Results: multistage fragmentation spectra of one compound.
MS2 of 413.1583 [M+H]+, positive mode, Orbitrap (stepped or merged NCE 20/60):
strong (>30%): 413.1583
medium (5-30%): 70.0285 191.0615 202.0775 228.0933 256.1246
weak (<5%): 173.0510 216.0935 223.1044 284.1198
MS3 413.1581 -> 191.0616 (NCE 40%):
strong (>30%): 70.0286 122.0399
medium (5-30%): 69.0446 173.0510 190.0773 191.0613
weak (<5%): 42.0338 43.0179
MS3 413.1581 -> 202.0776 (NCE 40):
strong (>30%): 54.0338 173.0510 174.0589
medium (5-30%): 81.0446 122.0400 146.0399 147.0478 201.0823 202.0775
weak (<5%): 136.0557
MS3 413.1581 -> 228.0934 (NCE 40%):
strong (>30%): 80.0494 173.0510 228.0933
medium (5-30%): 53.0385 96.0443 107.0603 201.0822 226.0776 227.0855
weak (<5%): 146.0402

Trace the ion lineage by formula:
C22H20F3N4O+ -(C12H12F2N2)-> C10H8FN2O+
C22H20F3N4O+ -(C11H11F2NO)-> C11H9FN3+
C22H20F3N4O+ -(C9H9F2NO)-> C13H11FN3+
Formula	C22H19F3N4O
Smiles	O=C(Nc1cc(F)cc(F)c1)C1CCCN(c2ccnc(-c3ccc(F)cc3)n2)C1
